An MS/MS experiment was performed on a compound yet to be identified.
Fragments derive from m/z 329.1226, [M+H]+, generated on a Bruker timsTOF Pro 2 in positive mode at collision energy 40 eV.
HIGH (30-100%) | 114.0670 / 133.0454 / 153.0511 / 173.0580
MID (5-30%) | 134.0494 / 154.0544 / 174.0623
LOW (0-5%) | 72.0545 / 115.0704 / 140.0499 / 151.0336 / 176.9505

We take [M+H]+, so the intact neutral weighs 329.1226 - 1.0073 = 328.1153 Da.
formula_candidates=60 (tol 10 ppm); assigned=C14H15F3N4O2; error=+1.9 ppm; rdbe=8
How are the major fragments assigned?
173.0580 C9H8F3+, loss of C5H8N4O2
153.0511 C9H7F2+, loss of C5H9FN4O2
114.0670 C4H8N3O+, loss of C10H8F3NO
72.0545 C2H6N3+, loss of C12H10F3NO2
Explained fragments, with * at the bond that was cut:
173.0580 *Cc1ccccc1CC(F)(F)F
114.0670 *NCc1noc(C)n1
Formula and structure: C14H15F3N4O2; Cc1nc(CNC(=O)NCc2ccccc2CC(F)(F)F)no1
